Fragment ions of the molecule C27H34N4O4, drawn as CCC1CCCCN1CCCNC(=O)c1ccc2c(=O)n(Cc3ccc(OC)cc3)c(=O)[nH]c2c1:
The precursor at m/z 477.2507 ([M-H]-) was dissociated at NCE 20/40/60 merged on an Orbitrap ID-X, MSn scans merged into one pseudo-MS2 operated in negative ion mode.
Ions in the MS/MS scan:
41.9982 12 CNO-
90.0346 15
93.0342 40 C6H5O-
118.0293 69
120.0450 100
132.0325 15 C7H4N2O-
188.0457 42 C9H6N3O2-
328.1887 59
